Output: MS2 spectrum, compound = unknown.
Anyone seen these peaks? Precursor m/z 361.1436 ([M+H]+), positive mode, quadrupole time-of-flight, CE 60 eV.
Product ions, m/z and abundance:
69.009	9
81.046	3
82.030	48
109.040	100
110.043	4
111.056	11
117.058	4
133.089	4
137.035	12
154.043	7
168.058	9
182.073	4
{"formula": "C18H21ClN4O2", "groups": "amide; aniline nitrogen; benzene ring; pyrimidine; aryl chloride", "smiles": "Cc1c(Cl)cccc1N1CCCN(C(=O)Cn2cccnc2=O)CC1"}
